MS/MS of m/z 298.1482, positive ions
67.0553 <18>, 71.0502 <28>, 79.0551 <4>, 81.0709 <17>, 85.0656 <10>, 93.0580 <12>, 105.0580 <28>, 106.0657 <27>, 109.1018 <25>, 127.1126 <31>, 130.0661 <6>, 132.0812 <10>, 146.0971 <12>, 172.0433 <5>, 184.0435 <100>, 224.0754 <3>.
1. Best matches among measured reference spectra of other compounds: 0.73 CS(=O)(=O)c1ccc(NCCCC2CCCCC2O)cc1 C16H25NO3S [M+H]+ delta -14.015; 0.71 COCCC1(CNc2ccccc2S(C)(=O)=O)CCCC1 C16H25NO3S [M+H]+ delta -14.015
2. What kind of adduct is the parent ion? [M+H]+
3. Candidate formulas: C12H22ClF2N3O (-3.4 ppm), C15H23NO3S (+3.6 ppm), C13H25F2NS2 (+4.3 ppm), C11H23NO8 (-4.9 ppm); 20 CHNOPSFCl formulas within 10 ppm
4. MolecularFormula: C15H23NO3S
5. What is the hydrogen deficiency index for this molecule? 5
6. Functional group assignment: sulfone, aniline nitrogen, benzene ring
7. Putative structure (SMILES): CS(=O)(=O)c1ccc(NCCCC2CCCCO2)cc1
8. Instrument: Bruker timsTOF Pro 2
9. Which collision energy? 40 eV
10. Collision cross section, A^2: 176.0
